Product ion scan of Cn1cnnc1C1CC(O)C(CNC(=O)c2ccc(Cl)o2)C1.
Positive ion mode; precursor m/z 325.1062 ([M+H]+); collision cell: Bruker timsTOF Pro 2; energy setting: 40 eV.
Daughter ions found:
"m/z","I(rel)","Ion"
"77.040","5","C6H5+"
"79.056","8","C6H7+"
"84.057","12","C3H6N3+"
"121.077","4","C7H9N2+"
"128.975","46","C5H2ClO2+"
"146.072","6","C8H8N3+"
"147.080","21",""
"149.095","4",""
"158.002","4","C6H5ClNO2+"
"162.103","100","C9H12N3+"
"205.110","11",""
"307.099","5","C14H16ClN4O2+"
CCS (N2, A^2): 257.3
